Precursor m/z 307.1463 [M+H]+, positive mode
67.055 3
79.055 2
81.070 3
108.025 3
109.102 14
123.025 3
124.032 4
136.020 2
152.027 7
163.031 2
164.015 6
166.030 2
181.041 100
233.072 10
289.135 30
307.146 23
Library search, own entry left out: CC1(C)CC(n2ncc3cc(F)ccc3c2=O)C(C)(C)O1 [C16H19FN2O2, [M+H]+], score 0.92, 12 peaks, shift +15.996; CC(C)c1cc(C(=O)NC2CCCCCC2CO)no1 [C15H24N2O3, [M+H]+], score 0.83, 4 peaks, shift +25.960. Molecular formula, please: C16H19FN2O3. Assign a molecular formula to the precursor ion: C16H20FN2O3+. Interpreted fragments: 289.135 C16H18FN2O2+; 181.041 C8H6FN2O2+; 109.102 C8H13+. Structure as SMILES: CC1(C)CC(n2ncc3c(O)ccc(F)c3c2=O)C(C)(C)O1. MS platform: Bruker timsTOF Pro 2. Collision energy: stepped 20/40/60 eV. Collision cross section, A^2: 168.5.
